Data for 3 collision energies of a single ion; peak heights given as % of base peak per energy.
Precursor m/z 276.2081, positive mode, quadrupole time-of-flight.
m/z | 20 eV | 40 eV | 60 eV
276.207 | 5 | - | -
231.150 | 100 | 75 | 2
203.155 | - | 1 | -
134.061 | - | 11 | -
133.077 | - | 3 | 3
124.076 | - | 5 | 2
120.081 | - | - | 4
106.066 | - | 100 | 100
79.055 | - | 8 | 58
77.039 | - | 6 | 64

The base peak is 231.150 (C14H19N2O+) when the collision energy is low and 106.066 (C7H8N+) when it is high.
1. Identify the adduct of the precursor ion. [M+H]+
2. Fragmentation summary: 231.150 C14H19N2O+; 134.061 C8H8NO+; 106.066 C7H8N+; 79.055 C6H7+; 77.039 C6H5+
3. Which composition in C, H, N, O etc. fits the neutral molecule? C16H25N3O
4. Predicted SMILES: Cc1ccc(C(=O)N2CCCCC2CN(C)C)nc1C
